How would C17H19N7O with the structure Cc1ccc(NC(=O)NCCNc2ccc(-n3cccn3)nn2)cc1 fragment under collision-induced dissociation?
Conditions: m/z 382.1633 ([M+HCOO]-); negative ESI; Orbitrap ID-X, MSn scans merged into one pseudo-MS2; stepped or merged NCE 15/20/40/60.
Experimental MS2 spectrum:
   mass/charge             RA     Annotation
        41.998            999           CNO-
        44.998            181
        67.030            288        C3H3N2-
       106.066             34         C7H8N-
       203.105            408       C9H11N6-
       229.084            741      C10H9N6O-
       336.157            415     C17H18N7O-
